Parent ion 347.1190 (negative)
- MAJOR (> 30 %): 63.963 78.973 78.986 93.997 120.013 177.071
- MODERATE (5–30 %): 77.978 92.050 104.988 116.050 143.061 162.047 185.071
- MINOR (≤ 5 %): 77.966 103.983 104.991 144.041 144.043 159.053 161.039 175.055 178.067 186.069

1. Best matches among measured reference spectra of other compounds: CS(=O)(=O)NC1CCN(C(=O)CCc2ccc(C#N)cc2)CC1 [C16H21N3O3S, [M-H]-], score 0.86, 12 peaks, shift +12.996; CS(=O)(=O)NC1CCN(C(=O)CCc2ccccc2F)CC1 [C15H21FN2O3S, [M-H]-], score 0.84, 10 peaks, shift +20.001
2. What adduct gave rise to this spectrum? [M-H]-
3. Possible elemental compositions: C16H20N4O3S (+1.9 ppm), C12H25FO8S (+2.5 ppm), C15H22ClFN2O4 (+3.1 ppm), C13H26F2O4S2 (+6.4 ppm), C10H25ClN4O5S (+8.2 ppm); 87 CHNOPSFCl formulas within 10 ppm
4. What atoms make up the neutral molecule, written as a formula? C16H20N4O3S
5. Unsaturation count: 9
6. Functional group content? amide, sulfonamide, benzene ring, piperidine, pyrazole
7. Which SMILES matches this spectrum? CS(=O)(=O)NC1CCN(C(=O)c2cnn(-c3ccccc3)c2)CC1
8. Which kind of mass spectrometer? Bruker timsTOF Pro 2
9. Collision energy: 60 eV
10. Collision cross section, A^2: 183.7
